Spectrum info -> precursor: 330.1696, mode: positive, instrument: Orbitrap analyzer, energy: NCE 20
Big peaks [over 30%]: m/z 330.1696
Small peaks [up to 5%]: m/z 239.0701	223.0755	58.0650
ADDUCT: [M+H]+
NEUTRAL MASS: 329.1627
CANDIDATE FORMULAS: C19H23NO4 (-1.2 ppm), C14H23F4NO3 (+2.8 ppm), C12H29ClN3O3P (-3.6 ppm), C14H26F3NO2S (-4.0 ppm), C10H22F3N7S (+4.2 ppm); 20 CHNOPSFCl formulas within 5 ppm
FORMULA: C19H23NO4
RDBE: 9
CLASS: Alkaloids and derivatives / Morphinans
SMILES: COC1=CC2C3Cc4ccc(OC)c(O)c4C2(CCN3C)CC1=O
NAME: Sinomenine
MAIN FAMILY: Menispermaceae
